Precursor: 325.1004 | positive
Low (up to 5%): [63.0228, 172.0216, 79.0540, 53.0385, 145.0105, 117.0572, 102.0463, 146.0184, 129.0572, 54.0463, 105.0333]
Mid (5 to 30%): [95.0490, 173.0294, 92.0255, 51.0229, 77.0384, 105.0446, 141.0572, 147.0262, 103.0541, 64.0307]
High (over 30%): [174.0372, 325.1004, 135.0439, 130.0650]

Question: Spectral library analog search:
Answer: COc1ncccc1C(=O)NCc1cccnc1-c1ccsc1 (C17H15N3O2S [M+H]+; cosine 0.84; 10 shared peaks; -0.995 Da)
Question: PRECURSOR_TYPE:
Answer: [M+H]+
Question: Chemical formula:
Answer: C18H16N2O2S
Question: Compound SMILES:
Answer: c1(CNC(=O)c2ccccc2OC)cccnc1-c1cccs1
Question: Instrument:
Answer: Orbitrap ID-X, MSn scans merged into one pseudo-MS2
Question: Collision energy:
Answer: merged NCE 20/40/45/60
